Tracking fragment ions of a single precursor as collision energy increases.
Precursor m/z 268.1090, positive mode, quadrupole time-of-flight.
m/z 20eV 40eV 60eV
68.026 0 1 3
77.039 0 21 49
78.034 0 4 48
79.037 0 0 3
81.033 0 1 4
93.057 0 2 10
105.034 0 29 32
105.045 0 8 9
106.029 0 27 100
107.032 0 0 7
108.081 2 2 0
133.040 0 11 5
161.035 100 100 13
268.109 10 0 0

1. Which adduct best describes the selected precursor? [M+H]+
2. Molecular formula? C15H13N3O2
3. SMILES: CN(C(=O)c1cc(-c2ccco2)[nH]n1)c1ccccc1
